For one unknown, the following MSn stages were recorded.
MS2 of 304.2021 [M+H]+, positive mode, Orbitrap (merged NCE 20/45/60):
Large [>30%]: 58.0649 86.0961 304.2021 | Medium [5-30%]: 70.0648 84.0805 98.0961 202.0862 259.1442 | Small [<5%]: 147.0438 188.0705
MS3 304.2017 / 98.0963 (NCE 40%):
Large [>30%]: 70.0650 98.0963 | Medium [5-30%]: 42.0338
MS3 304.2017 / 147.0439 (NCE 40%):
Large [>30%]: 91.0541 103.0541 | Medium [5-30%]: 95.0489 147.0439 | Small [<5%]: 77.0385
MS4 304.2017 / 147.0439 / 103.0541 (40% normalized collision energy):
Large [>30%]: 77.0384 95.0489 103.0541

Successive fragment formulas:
C17H26N3O2+, minus C11H14N2O2 gives C6H12N+
C17H26N3O2+, minus C8H19N3 gives C9H7O2+, minus CO2 gives C8H7+
Formula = C17H25N3O2
Class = Phenylpropanoids and polyketides > Coumarins and derivatives
Smiles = c1cccc2oc(=O)cc(NCCCNCCCN(C)C)c12
